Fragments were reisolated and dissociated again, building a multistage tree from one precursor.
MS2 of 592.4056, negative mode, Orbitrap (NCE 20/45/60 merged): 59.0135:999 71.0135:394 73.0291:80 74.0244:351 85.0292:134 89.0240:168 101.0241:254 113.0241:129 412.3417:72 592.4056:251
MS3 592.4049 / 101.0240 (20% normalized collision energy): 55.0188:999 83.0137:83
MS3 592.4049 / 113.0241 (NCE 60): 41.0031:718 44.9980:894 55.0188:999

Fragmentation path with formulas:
C30H58NO10-, minus C26H53NO7 gives C4H5O3-
C30H58NO10-, minus C25H53NO7 gives C5H5O3-
Question: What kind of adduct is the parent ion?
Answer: [M-H]-
Question: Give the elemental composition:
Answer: C30H59NO10
Question: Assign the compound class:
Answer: Lipids and lipid-like molecules > Fatty Acyls > Fatty acyl glycosides
Question: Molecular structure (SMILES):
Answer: CC(O)C(CCCCCCCCCCCCCCCCC(O)C(C)NCC(=O)O)OC1OC(CO)C(O)C(O)C1O
